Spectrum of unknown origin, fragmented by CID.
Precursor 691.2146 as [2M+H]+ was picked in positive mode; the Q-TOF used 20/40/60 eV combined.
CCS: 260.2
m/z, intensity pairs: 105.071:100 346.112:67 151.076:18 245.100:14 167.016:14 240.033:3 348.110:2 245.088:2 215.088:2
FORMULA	C18H19NO4S
RDBE	10
GROUPS	carboxylic acid; amide; benzene ring; thiophene
SMILES	C(c1ccc(C)cc1)N(CC(=O)O)C(=O)c1cc2c(s1)CCOC2
